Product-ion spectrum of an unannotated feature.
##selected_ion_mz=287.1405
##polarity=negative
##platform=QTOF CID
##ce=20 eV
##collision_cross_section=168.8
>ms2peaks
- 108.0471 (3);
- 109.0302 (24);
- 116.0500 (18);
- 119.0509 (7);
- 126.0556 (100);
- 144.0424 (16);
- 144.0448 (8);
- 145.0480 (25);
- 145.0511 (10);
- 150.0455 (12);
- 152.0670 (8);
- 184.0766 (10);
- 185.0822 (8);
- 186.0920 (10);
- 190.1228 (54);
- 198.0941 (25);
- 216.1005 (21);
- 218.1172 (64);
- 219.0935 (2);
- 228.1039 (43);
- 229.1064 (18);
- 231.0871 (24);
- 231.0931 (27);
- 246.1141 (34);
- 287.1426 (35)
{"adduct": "[M-H]-", "formula": "C16H20N2O3", "smiles": "Cc1noc(C)c1C(C)C(=O)NCc1ccccc1CO"}
